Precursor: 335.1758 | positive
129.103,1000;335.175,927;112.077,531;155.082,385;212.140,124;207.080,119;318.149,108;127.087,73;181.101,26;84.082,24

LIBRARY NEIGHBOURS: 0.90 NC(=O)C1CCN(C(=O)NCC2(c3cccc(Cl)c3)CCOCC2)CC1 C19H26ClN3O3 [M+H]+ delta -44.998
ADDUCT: [M+H]+
CANDIDATE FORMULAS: C11H20F2N8O2 (+2.4 ppm), C18H26ClF3 (+3.0 ppm), C13H26N4O4S (+3.1 ppm), C13H27ClN6S (-6.3 ppm), C15H27ClN2O4 (+7.7 ppm); 40 CHNOPSFCl formulas within 10 ppm
FORMULA: C13H26N4O4S
FRAGMENTS: 155.082 C7H11N2O2+, 129.103 C6H13N2O+, 112.077 C6H10NO+
DIAGNOSTIC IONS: 84.082 = tetrahydropyridinium (piperidine type)
GROUPS: amide, sulfonamide, urea, piperidine
SMILES: CCN(CCCNC(=O)N1CCC(C(N)=O)CC1)S(C)(=O)=O
INSTRUMENT: Bruker timsTOF Pro 2
COLLISION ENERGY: 20 eV
CCS: 173.5
